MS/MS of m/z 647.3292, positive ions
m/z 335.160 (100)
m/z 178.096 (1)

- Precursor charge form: [2M+Na]+
- Empirical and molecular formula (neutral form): C16H20N6O
- Identify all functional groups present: tertiary amine, urea, pyridine, piperidine, pyrazole
- Proposed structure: CN1C(=O)NC2CN(Cc3c[nH]nc3-c3cccnc3)CCC21
- Instrument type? Bruker timsTOF Pro 2
- Energy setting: 60 eV
- Collision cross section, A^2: 246.6
